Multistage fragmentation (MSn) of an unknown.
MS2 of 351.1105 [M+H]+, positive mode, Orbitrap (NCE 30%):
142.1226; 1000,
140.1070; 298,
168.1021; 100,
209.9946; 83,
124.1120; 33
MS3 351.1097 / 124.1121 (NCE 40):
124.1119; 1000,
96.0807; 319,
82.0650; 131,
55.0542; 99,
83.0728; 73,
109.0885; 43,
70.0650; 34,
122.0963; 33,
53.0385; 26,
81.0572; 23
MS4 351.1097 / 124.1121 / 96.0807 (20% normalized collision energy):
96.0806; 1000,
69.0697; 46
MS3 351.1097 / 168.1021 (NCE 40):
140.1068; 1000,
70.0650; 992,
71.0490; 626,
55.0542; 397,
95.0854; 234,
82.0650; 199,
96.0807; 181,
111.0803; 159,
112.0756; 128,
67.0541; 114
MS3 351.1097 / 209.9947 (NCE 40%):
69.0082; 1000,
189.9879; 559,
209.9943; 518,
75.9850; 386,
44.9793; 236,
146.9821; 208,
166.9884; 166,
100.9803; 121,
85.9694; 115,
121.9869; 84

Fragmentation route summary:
C13H18F3N4O2S+, minus C5H4F3N3O2S gives C8H14N+, minus C2H4 gives C6H10N+
C13H18F3N4O2S+, minus C4H4F3N3S gives C9H14NO2+
C13H18F3N4O2S+, minus C8H15NO gives C5H3F3N3OS+
Formula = C13H17F3N4O2S
Smiles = C1CCC(C2CCCN2C(=O)Nc2nnc(CC(F)(F)F)s2)O1
